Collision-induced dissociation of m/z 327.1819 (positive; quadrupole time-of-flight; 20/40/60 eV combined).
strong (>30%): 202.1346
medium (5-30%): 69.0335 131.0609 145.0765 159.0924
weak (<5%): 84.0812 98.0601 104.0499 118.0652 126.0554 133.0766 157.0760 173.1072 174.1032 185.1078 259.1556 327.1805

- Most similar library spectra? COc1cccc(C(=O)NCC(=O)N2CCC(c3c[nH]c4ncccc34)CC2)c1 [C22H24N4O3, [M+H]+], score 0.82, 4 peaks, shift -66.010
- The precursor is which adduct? [M+H]+
- Which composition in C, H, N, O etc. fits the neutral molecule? C18H22N4O2
- Main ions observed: 202.1346 C12H16N3+, 145.0765 C9H9N2+, 69.0335 C4H5O+
- Compound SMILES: N1(C(=O)CNC(=O)C2CC2)CCCN(c2ccccc2C#N)CC1
- Common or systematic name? N-{2-[4-(2-cyanophenyl)-1,4-diazepan-1-yl]-2-oxoethyl}cyclopropanecarboxamide
